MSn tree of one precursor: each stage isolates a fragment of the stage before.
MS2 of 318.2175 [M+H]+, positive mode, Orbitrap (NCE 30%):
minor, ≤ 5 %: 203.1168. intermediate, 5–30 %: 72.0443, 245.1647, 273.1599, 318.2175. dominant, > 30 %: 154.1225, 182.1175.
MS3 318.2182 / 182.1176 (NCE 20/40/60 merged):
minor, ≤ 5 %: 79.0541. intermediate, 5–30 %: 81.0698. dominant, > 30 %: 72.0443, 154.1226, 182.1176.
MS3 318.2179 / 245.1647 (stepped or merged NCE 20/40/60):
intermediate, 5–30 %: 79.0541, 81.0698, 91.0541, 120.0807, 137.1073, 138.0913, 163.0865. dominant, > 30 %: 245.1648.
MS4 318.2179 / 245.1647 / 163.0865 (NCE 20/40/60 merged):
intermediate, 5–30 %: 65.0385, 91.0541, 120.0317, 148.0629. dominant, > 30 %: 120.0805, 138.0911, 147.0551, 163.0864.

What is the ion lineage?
C18H28N3O2+, minus C8H12N2 gives C10H16NO2+
C18H28N3O2+, minus C3H7NO gives C15H21N2O+, minus C6H10 gives C9H11N2O+
{"formula": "C18H27N3O2", "smiles": "CC(C)c1cncc(NC(=O)C2CCC(C(=O)N(C)C)CC2)c1"}
